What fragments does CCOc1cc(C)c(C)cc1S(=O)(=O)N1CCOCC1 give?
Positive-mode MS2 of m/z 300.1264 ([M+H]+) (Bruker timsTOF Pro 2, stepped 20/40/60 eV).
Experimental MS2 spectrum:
-----
• 77.0386 | 14%
• 79.0542 | 11%
• 91.0544 | 30%
• 92.0618 | 15%
• 141.0373 | 30%
• 169.0325 | 100%
• 213.0585 | 19%
• 300.1269 | 14%
-----
CCS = 163.2
